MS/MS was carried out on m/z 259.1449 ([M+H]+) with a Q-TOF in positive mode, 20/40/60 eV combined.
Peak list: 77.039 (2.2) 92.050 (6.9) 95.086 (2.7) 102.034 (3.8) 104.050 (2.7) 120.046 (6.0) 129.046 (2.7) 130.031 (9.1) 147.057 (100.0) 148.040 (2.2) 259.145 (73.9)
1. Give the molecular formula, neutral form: C15H18N2O2
2. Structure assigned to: 3-[(1-hydroxycyclohexyl)methyl]-3,4-dihydroquinazolin-4-one
3. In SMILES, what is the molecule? O=c1c2ccccc2ncn1CC1(O)CCCCC1
